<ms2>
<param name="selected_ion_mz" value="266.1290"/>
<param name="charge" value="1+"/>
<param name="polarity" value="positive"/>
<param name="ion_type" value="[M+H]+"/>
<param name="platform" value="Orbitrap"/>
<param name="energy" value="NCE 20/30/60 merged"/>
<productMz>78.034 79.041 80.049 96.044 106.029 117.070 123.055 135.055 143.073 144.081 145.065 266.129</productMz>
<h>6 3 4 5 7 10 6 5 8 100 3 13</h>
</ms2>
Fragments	144.081 C10H10N+, 143.073 C10H9N+, 123.055 C6H7N2O+, 106.029 C6H4NO+, 78.034 C5H4N+
Formula	C16H15N3O
Rdbe	11
Class	Indoles
Name	Nicotredole
Smiles	O=C(NCCc1c[nH]c2ccccc12)c1cccnc1
